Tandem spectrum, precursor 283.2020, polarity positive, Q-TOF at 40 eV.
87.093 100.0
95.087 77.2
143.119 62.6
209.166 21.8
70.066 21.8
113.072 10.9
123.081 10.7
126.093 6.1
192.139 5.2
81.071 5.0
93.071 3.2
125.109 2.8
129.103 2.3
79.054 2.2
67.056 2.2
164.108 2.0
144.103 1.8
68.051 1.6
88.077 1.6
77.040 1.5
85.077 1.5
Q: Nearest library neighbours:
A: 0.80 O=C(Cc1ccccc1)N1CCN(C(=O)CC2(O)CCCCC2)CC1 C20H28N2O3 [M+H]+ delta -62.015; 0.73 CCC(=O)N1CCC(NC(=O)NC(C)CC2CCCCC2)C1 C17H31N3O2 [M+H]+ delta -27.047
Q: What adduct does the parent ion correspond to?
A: [M+H]+
Q: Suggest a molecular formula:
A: C15H26N2O3
Q: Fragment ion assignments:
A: 143.119 C7H15N2O+, 95.087 C7H11+, 87.093 C4H11N2+
Q: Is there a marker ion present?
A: 70.066 = pyrrolinium (proline/pyrrolidine immonium)
Q: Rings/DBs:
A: 4
Q: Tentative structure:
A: CCC(=O)N1CCC(NC(=O)CC2(O)CCCCC2)C1
